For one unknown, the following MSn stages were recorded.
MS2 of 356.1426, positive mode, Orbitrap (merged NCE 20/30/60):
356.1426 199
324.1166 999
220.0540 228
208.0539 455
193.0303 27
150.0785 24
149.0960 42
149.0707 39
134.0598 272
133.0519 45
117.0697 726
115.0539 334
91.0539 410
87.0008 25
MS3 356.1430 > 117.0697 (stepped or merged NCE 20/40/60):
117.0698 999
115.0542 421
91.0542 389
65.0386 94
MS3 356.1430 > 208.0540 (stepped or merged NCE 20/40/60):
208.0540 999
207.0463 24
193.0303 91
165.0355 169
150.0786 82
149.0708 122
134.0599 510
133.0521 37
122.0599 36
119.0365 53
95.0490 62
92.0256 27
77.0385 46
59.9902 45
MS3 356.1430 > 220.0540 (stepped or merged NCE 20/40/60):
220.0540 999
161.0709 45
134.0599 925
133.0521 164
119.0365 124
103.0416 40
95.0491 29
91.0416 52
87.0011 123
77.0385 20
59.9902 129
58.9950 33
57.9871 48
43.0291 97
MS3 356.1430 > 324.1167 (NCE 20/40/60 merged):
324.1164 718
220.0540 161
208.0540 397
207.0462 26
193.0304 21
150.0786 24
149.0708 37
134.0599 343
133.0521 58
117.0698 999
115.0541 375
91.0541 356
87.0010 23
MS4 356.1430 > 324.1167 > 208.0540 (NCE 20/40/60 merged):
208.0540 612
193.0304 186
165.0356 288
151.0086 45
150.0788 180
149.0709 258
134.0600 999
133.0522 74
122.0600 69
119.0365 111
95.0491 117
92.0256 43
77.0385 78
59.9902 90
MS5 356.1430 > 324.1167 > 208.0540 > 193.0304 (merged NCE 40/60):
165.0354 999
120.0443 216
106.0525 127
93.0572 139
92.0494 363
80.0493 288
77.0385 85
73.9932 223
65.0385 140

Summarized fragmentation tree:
C19H22N3O2S+ -(C10H13N3O2S)-> C9H9+
C19H22N3O2S+ -(C10H12O)-> C9H10N3OS+
C19H22N3O2S+ -(C9H12O)-> C10H10N3OS+
C19H22N3O2S+ -(CH4O)-> C18H18N3OS+ -(C9H8)-> C9H10N3OS+ -(CH3)-> C8H7N3OS+
Name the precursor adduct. [M+H]+
Give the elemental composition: C19H21N3O2S
Proposed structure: COc1ccc(-c2nc(SCC(Cc3ccccc3)OC)n[nH]2)cc1
